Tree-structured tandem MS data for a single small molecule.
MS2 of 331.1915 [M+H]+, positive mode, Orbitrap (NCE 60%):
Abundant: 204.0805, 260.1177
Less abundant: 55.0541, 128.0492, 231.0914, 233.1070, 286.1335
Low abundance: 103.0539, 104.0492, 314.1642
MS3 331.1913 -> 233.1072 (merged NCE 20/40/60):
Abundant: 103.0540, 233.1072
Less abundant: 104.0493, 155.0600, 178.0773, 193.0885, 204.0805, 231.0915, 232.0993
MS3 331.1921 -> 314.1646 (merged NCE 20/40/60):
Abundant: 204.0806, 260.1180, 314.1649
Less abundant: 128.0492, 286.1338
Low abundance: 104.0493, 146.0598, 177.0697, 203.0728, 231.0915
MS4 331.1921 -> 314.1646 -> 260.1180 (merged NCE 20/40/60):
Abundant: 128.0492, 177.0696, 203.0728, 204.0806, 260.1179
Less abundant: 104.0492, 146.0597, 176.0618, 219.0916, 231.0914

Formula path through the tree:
C21H23N4+ -(C5H10N2)-> C16H13N2+
C21H23N4+ -(H3N)-> C21H20N3+ -(C4H6)-> C17H14N3+
{"formula": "C21H22N4", "smiles": "NC1CCN(c2cnc(-c3ccccc3)c(-c3ccccc3)n2)CC1", "name": "1-(5,6-DIPHENYLPYRAZIN-2-YL)PIPERIDIN-4-AMINE"}
